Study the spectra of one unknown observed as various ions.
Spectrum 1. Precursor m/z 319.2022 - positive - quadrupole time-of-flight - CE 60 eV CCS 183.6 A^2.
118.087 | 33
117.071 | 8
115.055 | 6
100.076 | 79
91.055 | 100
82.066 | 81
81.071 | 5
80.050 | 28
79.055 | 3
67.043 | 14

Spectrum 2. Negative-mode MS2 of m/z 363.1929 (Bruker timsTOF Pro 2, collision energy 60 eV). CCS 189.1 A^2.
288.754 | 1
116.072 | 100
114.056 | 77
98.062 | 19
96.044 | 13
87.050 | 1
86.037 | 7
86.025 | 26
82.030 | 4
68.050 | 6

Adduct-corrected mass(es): 318.1949 from 319.2022 as [M+H]+, 318.1947 from 363.1929 as [M+HCOO]-.
Based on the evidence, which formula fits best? C18H26N2O3
Peak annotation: from the [M+H]+ precursor, 118.087 C5H12NO2+, 100.076 C5H10NO+, 91.055 C7H7+, 82.066 C5H8N+, 80.050 C5H6N+
Molecular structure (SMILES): O=C(NC1CCCC(c2ccccc2)C1)N1CC(O)CC1CO
